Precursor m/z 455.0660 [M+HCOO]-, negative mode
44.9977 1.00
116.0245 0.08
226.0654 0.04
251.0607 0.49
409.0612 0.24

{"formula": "C17H16F2N4O2S2", "smiles": "O=S(=O)(c1cccn2c(SCc3cc(F)cc(F)c3)nnc12)N1CCCC1", "name": "1-[(3-{[(3,5-DIFLUOROPHENYL)METHYL]SULFANYL}-[1,2,4]TRIAZOLO[4,3-A]PYRIDIN-8-YL)SULFONYL]PYRROLIDINE", "instrument": "Orbitrap ID-X, MSn scans merged into one pseudo-MS2", "collision_energy": "NCE 15/20/40/60 merged"}
